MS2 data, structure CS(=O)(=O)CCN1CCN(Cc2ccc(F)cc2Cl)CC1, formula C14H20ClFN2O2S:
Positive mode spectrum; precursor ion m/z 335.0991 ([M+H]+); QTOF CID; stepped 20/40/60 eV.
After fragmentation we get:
BIG PEAKS, > 30 %: 143.0064 [C7H5ClF+], 335.0995 [C14H21ClFN2O2S+]. MID-SIZE PEAKS, 5–30 %: 84.0696 [C4H8N2+], 107.0292 [C7H4F+], 113.1076 [C6H13N2+], 191.0857 [C7H15N2O2S+]. SMALL PEAKS, ≤ 5 %: 83.0603 [C4H7N2+], 108.0370 [C7H5F+], 111.0920 [C6H11N2+], 150.0585 [C5H12NO2S+].
Collision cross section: 168.9
